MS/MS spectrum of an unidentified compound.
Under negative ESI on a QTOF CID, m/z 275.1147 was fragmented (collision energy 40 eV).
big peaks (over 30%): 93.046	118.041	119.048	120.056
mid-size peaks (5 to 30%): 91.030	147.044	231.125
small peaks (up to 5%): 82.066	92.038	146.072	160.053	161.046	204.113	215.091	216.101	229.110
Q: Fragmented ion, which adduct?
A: [M-H]-
Q: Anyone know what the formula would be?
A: C13H16N4O3
Q: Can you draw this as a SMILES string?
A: CC(C)CC(NC(=O)c1cnc2cccnn12)C(=O)O
